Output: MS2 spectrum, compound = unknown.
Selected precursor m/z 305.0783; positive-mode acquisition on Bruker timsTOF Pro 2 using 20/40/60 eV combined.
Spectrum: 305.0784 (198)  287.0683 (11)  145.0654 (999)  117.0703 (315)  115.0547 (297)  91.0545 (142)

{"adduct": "[M+H]+", "formula": "C15H16N2OS2", "smiles": "CSc1sc(NC(=O)c2ccc3c(c2)CCC3)nc1C"}
